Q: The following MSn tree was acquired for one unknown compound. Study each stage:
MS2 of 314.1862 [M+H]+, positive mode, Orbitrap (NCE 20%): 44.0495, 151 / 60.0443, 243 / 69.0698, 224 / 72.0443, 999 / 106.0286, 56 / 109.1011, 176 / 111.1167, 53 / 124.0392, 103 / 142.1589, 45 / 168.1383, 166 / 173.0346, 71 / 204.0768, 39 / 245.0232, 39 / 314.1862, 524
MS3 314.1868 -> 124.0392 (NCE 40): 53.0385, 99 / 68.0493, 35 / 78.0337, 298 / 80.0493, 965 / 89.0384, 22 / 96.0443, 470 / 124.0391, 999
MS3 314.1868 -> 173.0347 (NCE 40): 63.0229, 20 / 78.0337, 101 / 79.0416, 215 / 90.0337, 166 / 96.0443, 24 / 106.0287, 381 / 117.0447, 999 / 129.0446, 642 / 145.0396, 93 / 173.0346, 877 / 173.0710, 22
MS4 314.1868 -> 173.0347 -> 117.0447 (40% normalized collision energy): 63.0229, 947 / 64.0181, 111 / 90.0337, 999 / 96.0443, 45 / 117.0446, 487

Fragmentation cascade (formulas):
C18H24N3O2+ -(C12H18N2)-> C6H6NO2+
C18H24N3O2+ -(C9H19N)-> C9H5N2O2+ -(C2O2)-> C7H5N2+
Formula	C18H23N3O2
Smiles	o1nc(C(=O)N(C)CCC2CCCCC2)cc1-c1cccnc1
